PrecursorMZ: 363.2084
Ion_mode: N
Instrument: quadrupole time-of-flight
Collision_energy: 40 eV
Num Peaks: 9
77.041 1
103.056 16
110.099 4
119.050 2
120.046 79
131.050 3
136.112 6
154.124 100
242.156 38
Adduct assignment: [M-H]-
Formula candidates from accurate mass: C23H28N2O2 (+1.6 ppm), C18H29ClN6 (+4.0 ppm), C17H30F2N2O4 (-4.6 ppm), C18H34FO4P (-6.0 ppm); 35 CHNOPSFCl formulas within 10 ppm
Composition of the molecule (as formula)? C23H28N2O2
Product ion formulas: 242.156 C16H20NO-; 154.124 C9H16NO-; 136.112 C9H14N-; 120.046 C7H6NO-; 103.056 C8H7-
Which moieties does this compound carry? amide, benzene ring
Structure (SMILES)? O=C(CC(NC(=O)c1ccccc1)c1ccccc1)NC1CCCCCC1
Title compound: N-cycloheptyl-3-phenyl-3-(phenylformamido)propanamide
